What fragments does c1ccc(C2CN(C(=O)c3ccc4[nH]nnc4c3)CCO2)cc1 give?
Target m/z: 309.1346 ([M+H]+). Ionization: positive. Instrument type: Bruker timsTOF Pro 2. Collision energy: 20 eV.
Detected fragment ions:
mz;RA;ion
118.0297;11;
129.0707;2;C10H9+
146.0355;100;C7H4N3O+
146.0972;9;C10H12N+
162.0556;6;C9H8NO2+
164.1078;17;C10H14NO+
167.0865;4;
190.0646;37;
194.0968;10;
222.1028;10;
238.0976;4;
263.1181;2;
291.1245;3;C17H15N4O+
309.1350;90;C17H17N4O2+
Collision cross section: 176.5
